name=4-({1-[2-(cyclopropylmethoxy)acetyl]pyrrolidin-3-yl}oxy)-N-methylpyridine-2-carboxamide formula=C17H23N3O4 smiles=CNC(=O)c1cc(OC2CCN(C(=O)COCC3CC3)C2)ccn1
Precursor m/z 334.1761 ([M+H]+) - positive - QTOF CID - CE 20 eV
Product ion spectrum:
strong (>30%): 334.176 [C17H24N3O4+] 280.130 [C13H18N3O4+] 153.066 [C7H9N2O2+]
medium (5-30%): 262.119 [C13H16N3O3+] 207.113 [C11H15N2O2+] 135.056 [C7H7N2O+] 128.071 [C6H10NO2+] 70.065 [C4H8N+]
CCS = 174.1
